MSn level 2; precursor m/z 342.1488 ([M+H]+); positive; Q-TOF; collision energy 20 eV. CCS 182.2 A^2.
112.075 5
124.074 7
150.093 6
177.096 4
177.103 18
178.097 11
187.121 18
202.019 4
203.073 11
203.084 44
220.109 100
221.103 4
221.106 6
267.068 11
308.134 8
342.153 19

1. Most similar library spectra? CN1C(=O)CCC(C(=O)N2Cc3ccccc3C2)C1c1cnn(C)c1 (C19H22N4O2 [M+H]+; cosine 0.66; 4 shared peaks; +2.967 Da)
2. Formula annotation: C15H23N3O4S
3. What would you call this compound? [2-({4-[(2-methylpropane-2-sulfonyl)methyl]phenyl}amino)propanoyl]urea
4. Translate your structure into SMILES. CC(Nc1ccc(CS(=O)(=O)C(C)(C)C)cc1)C(=O)NC(N)=O
